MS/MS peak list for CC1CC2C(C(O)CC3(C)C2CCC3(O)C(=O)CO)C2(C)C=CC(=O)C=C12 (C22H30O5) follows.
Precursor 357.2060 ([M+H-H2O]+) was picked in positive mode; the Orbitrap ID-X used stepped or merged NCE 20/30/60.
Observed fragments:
135.0804 (100), 161.0961 (92), 253.1588 (76), 121.0644 (74), 357.2050 (56), 187.1122 (54), 211.1121 (51), 105.0695 (39)
